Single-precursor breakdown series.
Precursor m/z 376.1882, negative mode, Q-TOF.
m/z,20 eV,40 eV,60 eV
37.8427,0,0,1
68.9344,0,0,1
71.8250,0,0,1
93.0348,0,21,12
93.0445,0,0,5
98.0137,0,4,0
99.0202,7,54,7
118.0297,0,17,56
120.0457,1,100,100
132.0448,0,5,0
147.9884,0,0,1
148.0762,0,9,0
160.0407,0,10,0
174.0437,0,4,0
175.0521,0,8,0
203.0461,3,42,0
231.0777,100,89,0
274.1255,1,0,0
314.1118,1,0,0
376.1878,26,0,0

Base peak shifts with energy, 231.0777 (C12H11N2O3-) first, then 120.0457 (C7H6NO-) at the top of the ramp.
- Precursor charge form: [M-H]-
- Major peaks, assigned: 231.0777 C12H11N2O3-; 203.0461 C10H7N2O3-; 160.0407 C9H6NO2-; 120.0457 C7H6NO-; 118.0297 C7H4NO-; 99.0202 C3H3N2O2-; 93.0348 C6H5O-
- What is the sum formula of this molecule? C19H27N3O5
- Inferred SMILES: C(C)OCC1CN(C(=O)NCC(=O)NC2CCOc3ccccc32)CCO1
